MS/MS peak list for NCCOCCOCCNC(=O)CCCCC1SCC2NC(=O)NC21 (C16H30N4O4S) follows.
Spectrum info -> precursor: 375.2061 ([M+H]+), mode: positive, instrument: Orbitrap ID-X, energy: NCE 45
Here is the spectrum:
(44.0495 9) <C2H6N+>
(88.0756 10) <C4H10NO+>
(106.0862 9) <C4H12NO2+>
(123.0262 2) <C7H7S+>
(132.1019 2) <C6H14NO2+>
(149.1284 8) <C6H17N2O2+>
(166.0685 7) <C9H12NS+>
(209.0742 4) <C10H13N2OS+>
(226.1008 24) <C10H16N3OS+>
(227.0847 80) <C10H15N2O2S+>
(270.1267 100) <C12H20N3O2S+>
(332.1636 2) <C14H26N3O4S+>
(375.2056 4) <C16H31N4O4S+>
